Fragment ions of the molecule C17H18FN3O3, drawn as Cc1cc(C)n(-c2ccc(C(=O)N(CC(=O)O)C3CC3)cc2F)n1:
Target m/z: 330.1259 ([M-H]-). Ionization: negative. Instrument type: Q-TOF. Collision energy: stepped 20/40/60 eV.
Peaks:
       m/z  Intensity
   154.053         17
   169.077         43
   189.083         95
   203.098         20
   231.094         28
   238.135         20
   256.125         14
   258.141         65
   266.130         16
   284.120         25
   286.136        100
   330.126         69
